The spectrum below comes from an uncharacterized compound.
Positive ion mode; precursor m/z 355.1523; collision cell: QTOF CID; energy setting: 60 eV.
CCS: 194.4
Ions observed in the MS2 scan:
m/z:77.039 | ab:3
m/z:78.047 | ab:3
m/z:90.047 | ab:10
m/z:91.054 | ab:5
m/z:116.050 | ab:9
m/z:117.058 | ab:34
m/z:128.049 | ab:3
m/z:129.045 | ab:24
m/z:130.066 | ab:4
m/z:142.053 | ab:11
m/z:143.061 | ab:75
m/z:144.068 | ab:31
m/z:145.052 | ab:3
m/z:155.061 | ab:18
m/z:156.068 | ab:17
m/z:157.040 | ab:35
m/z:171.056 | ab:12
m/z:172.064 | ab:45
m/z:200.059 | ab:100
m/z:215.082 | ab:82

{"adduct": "[M+H]+", "neutral_mass": "354.1440", "diagnostic_ions": "77.039 = phenyl", "formula": "C17H18N6O3", "smiles": "COc1ccc(C)cc1-n1ccc(C(=O)NCC(=O)Nc2cn[nH]c2)n1"}
